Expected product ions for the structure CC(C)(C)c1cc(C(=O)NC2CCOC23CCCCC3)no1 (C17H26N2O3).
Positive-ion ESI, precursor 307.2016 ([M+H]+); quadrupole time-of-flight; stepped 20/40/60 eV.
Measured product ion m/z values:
# w (<5%)
109.1017 / 170.0816
# m (5-30%)
77.0390 / 79.0548 / 91.0548 / 95.0860 / 139.1124 / 289.1922 / 307.2026
# s (>30%)
93.0704 / 121.1018 / 152.0714 / 169.0980
